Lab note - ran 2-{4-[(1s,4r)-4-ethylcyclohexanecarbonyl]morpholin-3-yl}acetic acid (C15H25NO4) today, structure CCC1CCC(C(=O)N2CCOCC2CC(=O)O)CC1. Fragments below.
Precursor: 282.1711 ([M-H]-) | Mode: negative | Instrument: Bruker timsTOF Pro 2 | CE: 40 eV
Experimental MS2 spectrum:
144.0660/999 C6H10NO3-; 154.1248/69 C9H16NO-; 155.1068/63 C9H15O2-; 196.1375/69 C11H18NO2-
